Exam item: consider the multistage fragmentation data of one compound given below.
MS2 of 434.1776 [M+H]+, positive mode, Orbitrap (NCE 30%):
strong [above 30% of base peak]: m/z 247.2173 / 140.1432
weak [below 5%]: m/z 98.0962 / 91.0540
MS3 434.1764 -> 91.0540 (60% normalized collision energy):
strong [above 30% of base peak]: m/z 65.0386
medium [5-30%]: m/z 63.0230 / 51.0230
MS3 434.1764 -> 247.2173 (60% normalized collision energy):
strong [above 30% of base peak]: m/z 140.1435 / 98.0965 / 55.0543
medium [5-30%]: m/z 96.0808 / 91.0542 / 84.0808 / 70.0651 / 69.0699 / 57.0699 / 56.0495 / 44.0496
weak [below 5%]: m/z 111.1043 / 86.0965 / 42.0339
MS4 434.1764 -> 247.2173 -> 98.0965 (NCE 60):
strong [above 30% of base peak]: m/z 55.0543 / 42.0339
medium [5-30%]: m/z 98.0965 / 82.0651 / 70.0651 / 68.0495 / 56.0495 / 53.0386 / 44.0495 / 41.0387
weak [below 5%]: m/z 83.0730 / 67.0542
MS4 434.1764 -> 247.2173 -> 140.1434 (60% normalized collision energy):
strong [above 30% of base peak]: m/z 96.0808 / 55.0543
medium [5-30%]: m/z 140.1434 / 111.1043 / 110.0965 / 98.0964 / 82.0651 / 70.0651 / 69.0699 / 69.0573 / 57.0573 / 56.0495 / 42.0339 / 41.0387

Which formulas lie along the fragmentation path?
C23H30Cl2N3O+ -(C16H23Cl2N3O)-> C7H7+
C23H30Cl2N3O+ -(C7H3Cl2NO)-> C16H27N2+ -(C10H15N)-> C6H12N+
C23H30Cl2N3O+ -(C7H3Cl2NO)-> C16H27N2+ -(C7H9N)-> C9H18N+
Q: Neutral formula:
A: C23H29Cl2N3O
Q: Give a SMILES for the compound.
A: CCCCN1CCC(N(Cc2ccccc2)C(=O)Nc2ccc(Cl)c(Cl)c2)CC1
Q: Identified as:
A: NAcM-OPT
